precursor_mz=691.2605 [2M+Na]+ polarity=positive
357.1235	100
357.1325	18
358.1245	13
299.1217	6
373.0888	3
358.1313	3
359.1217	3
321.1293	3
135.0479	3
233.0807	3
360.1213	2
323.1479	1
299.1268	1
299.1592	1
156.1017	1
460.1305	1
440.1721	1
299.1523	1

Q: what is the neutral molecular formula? C17H22N2O3S. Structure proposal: CCN(CC(=O)O)C1CC(NC(=O)C2CSc3ccccc32)C1. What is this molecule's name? 2-{[3-(2,3-dihydro-1-benzothiophene-3-amido)cyclobutyl](ethyl)amino}acetic acid. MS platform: Bruker timsTOF Pro 2. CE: stepped 20/40/60 eV. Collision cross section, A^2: 259.3.
